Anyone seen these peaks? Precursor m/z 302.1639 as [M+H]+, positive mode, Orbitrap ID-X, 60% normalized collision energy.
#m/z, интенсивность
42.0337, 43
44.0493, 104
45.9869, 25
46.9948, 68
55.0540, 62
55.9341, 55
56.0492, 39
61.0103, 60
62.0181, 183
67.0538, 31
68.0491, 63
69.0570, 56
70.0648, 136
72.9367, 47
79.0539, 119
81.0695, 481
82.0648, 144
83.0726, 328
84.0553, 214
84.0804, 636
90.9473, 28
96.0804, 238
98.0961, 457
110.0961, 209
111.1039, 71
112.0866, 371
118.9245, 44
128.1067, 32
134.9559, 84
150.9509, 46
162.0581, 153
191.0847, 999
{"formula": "C12H23N5O2S", "smiles": "n1(CC)c(C)nnc1CN1CCCCC1CS(N)(=O)=O"}
